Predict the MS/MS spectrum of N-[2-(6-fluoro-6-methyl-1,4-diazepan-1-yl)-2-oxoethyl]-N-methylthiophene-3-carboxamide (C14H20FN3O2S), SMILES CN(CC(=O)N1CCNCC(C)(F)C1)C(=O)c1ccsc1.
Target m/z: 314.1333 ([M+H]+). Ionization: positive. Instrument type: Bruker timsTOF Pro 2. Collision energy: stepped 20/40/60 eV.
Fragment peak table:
110.991	100
182.029	76
154.033	19
82.996	4
Collision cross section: 169.6
